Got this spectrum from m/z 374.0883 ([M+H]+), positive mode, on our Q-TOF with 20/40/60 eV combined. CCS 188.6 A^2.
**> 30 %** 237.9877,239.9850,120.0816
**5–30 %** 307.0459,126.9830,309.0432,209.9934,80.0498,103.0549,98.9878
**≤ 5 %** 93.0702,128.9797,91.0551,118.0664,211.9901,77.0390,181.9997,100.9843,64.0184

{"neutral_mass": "373.0805", "formula": "C16H15ClF3N3O2", "smiles": "O=C(c1cnc(OCC(F)(F)F)c(Cl)c1)N1CCCC1c1ccc[nH]1"}
